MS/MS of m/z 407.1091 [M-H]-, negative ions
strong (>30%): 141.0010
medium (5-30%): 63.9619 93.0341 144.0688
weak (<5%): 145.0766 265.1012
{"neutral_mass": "408.1177", "candidate_formulas": "C9H17ClF4N10O2 (+0.8 ppm), C30H16O2 (+3.3 ppm), C19H24N2O4S2 (-3.4 ppm), C11H16F3N10O2P (+4.0 ppm); 101 CHNOPSFCl formulas within 5 ppm", "formula": "C19H24N2O4S2", "precursor_ion": "C19H23N2O4S2-", "fragments": "144.0688 C9H8N2-; 141.0010 C6H5O2S-; 63.9619 O2S-", "rdbe": "9", "groups": "aniline nitrogen, sulfonamide, benzene ring", "smiles": "c1cc2c(cc1NS(=O)(=O)CC(C)C)CCCN2S(=O)(=O)c1ccccc1", "instrument": "Orbitrap ID-X", "collision_energy": "60% (normalized)"}
